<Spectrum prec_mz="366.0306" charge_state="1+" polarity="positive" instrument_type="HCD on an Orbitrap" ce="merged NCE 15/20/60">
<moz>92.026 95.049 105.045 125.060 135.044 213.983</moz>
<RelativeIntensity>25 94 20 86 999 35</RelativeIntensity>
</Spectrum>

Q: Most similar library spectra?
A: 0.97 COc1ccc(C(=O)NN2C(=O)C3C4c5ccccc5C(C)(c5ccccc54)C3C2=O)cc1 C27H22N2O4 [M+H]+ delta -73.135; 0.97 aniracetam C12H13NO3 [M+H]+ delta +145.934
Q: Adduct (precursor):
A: [M+H]+
Q: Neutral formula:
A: C17H13Cl2NO4
Q: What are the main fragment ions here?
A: 213.983 C9H6Cl2NO+; 135.044 C8H7O2+; 95.049 C6H7O+
Q: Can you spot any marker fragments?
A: 135.044 = methylenedioxybenzyl or methoxybenzoyl
Q: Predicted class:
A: Carbonyl compounds
Q: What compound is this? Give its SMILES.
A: COc1ccc(C(=O)CC2(O)C(=O)Nc3c(Cl)ccc(Cl)c32)cc1
Q: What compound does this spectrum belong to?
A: YK-4-279
